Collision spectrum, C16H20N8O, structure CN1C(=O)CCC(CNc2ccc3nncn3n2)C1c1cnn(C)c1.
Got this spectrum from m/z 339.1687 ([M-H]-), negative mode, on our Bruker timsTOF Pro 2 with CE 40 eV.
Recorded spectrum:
STRONG: 119.0362 [C5H3N4-], 134.0470 [C5H4N5-]
MEDIUM: 91.0301 [C5H3N2-], 92.0255, 98.0612 [C5H8NO-], 135.0920 [C8H11N2-], 192.1142 [C10H14N3O-], 339.1694 [C16H19N8O-]
WEAK: 94.0415, 107.0367, 162.1041 [C9H12N3-], 163.0887 [C9H11N2O-]
Ion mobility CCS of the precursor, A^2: 183.8
